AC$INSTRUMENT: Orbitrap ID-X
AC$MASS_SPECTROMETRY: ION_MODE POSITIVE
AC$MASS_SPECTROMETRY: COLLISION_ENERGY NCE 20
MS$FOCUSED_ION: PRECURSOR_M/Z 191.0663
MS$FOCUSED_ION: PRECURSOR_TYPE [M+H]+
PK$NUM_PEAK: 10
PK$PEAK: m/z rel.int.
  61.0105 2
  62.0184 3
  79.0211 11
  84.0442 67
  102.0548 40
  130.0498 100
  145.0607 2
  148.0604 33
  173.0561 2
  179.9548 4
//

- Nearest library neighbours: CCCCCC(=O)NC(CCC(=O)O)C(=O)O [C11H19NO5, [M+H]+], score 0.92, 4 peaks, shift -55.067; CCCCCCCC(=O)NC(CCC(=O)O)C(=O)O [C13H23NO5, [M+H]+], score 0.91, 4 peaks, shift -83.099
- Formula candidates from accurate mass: C6H10N2O5 (+0.3 ppm), C12H8F2 (-2.0 ppm), C9H15ClS (+3.8 ppm); 4 CHNOPSFCl formulas within 5 ppm
- What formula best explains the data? C6H10N2O5
- Determine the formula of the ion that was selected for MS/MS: C6H11N2O5+
- Main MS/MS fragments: 130.0498 C5H8NO3+; 102.0548 C4H8NO2+; 84.0442 C4H6NO+
- Groups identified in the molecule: carboxylic acid, urea
- In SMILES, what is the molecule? NC(=O)NC(CCC(=O)O)C(=O)O
- Proposed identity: Carglumic acid
